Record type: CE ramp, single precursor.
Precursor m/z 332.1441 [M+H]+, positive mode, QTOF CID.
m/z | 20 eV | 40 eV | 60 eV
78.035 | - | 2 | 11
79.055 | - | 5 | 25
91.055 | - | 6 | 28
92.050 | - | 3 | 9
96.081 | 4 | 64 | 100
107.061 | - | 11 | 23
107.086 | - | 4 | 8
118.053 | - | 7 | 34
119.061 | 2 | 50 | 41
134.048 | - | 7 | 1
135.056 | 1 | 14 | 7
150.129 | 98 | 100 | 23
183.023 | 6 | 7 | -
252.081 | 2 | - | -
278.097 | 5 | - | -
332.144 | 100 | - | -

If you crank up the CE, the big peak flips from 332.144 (C17H22N3O2S+) to 96.081 (C6H10N+).
1. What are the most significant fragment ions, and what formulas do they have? 150.129 C10H16N+; 119.061 C7H7N2+; 118.053 C7H6N2+; 96.081 C6H10N+; 91.055 C7H7+; 79.055 C6H7+
2. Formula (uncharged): C17H21N3O2S
3. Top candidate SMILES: Cc1ncc(S(=O)(=O)N2CCCC3(CC=CCC3)C2)cc1C#N
